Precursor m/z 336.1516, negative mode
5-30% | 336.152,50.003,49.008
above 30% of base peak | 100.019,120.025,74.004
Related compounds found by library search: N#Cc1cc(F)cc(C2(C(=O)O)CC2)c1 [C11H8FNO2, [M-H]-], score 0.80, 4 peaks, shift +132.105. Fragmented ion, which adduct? [M-H]-. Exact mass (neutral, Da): 337.1590. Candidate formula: C20H20FN3O. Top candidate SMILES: CC1CCCCN1c1ccc(NC(=O)c2ccc(C#N)cc2F)cc1. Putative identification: 4-cyano-2-fluoro-N-[4-(2-methylpiperidin-1-yl)phenyl]benzamide. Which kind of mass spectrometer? Orbitrap ID-X, MSn scans merged into one pseudo-MS2. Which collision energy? NCE 20/30/40/60 merged.
